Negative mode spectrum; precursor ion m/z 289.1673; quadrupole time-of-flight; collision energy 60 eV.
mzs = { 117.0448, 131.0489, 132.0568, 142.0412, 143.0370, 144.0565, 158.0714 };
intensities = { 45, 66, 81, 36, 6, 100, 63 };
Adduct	[M-H]-
Formula	C15H22N4O2
Fragments	158.0714 C9H8N3-, 144.0565 C8H6N3-, 132.0568 C7H6N3-
Smiles	COCC(O)CN1CCN(c2nc3ccccc3[nH]2)CC1
